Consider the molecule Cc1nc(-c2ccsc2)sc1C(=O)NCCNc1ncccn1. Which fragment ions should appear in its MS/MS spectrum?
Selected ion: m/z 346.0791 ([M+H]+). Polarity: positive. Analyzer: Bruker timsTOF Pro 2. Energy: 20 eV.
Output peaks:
BIG PEAKS, 30-100%:
346.079, 207.989
MID-SIZE PEAKS, 5-30%:
328.069, 251.031, 209.985, 182.010, 165.078
SMALL PEAKS, 0-5%:
122.072
Ion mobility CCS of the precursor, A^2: 183.1
